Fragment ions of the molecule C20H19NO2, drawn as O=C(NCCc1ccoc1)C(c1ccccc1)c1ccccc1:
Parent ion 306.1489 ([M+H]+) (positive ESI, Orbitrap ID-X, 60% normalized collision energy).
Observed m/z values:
mass/charge        Relative intensity
41.0387            3
65.0387            10
67.0543            89
79.0543            8
83.0492            8
95.0494            86
106.0654           71
134.0605           8
152.0627           18
165.0707           19
166.0785           7
167.0863           100
